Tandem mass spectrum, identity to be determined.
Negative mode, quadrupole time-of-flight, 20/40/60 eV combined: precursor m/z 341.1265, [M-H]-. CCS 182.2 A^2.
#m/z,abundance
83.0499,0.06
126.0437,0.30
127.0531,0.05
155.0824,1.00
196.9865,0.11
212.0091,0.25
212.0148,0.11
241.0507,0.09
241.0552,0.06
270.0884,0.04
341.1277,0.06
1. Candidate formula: C16H23ClN2O4
2. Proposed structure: CCNC(=O)CN(CC)C(=O)c1cc(Cl)c(OCC)c(OC)c1
